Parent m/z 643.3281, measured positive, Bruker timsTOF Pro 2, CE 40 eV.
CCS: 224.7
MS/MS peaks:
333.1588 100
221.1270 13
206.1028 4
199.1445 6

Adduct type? [2M+Na]+
Which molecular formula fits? C16H23FN2O3
Predicted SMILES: COC1CC(CN(C)C(=O)COc2cccc(F)c2)N(C)C1
